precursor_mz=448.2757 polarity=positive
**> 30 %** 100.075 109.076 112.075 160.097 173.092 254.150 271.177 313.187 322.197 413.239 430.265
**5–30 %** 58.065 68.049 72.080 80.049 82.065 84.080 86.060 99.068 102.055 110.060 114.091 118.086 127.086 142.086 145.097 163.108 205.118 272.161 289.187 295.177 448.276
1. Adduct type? [M+H]+
2. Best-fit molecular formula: C19H37N5O7
3. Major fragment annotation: 322.197 C13H28N3O6+, 271.177 C12H23N4O3+, 254.150 C12H20N3O3+, 160.097 C7H14NO3+, 109.076 C6H9N2+
4. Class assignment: Organic oxygen compounds > Organooxygen compounds > Carbohydrates and carbohydrate conjugates
5. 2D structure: O1C(CN)=CCC(N)C1OC1C(N)CC(N)C(OC2OCC(C)(O)C(NC)C2O)C1O
6. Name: sisomicin
7. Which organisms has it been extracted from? Micromonospora inyonensis
8. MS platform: Orbitrap ID-X
9. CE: stepped or merged NCE 15/20/60
